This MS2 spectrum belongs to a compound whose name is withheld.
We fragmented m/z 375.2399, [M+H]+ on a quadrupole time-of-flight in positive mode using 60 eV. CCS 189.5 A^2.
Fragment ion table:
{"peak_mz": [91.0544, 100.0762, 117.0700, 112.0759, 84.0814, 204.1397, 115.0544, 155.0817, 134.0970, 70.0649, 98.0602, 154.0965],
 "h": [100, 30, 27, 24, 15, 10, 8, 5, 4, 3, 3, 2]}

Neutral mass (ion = [M+H]+): 375.2399 - 1.0073 = 374.2326 Da.
Of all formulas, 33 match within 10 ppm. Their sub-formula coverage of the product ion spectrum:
C20H30N4O3 +2.2 ppm, 88%
C14H31N8O2P +5.0 ppm, 86%
C13H27FN10O2 +6.3 ppm, 90%
C25H30N2O -8.5 ppm, 86%
C16H26N10O +9.4 ppm, 87%
No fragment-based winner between C20H30N4O3 and C13H27FN10O2; C20H30N4O3 is assigned (+2.2 ppm, RDBE 8).
Interpretation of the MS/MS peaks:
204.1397 C13H18NO+, loss of C7H13N3O2
117.0700 C9H9+, loss of C11H22N4O3
115.0544 C9H7+, loss of C11H24N4O3
112.0759 C6H10NO+, loss of C14H21N3O2
100.0762 C5H10NO+, loss of C15H21N3O2; methylene-morpholinium
91.0544 C7H7+, loss of C13H24N4O3; benzyl/tropylium
84.0814 C5H10N+, loss of C15H21N3O3; tetrahydropyridinium (piperidine type)
Structural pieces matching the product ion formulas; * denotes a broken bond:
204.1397 *C(Cc1ccccc1)CN1CCOCC1
117.0700 *CC(*)Cc1ccccc1
115.0544 *CC(*)Cc1ccccc1
112.0759 *C1CCC(=O)N(C)C1
The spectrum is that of 3-(1-methyl-6-oxopiperidin-3-yl)-1-[1-(morpholin-4-yl)-3-phenylpropan-2-yl]urea, C20H30N4O3, SMILES C1C(NC(=O)NC(Cc2ccccc2)CN2CCOCC2)CCC(=O)N1C.
